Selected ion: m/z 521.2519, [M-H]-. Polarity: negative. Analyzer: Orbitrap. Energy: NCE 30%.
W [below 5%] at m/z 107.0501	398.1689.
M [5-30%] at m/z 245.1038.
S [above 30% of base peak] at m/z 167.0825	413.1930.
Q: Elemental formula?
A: C27H34N6O5
Q: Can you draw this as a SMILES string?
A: COc1cc2nc(N3CCN(C(=O)OCc4ccccc4)C(C(=O)NC(C)(C)C)C3)nc(N)c2cc1OC
